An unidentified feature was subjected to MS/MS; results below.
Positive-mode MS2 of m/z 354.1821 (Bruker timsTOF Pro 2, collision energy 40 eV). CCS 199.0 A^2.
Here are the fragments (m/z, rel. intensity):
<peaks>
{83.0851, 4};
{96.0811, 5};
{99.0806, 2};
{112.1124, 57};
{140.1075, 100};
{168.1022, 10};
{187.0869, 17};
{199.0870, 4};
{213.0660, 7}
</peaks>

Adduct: [M+H]+
Formula: C20H23N3O3
Groups: amide; lactam; benzene ring; pyridine
Name: 2-(2-oxoazocan-1-yl)-N-[4-(pyridin-4-yloxy)phenyl]acetamide
Smiles: O=C(CN1CCCCCCC1=O)Nc1ccc(Oc2ccncc2)cc1
